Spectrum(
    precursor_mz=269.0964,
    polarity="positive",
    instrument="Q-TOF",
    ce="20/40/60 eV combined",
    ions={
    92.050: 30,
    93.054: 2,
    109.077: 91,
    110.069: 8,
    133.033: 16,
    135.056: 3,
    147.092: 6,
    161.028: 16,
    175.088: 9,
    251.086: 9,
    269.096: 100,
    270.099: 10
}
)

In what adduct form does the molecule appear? [M+H]+. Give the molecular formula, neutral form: C12H16N2O3S. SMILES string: Cc1ccc(NC(=O)CC2CCS(=O)(=O)C2)nc1.
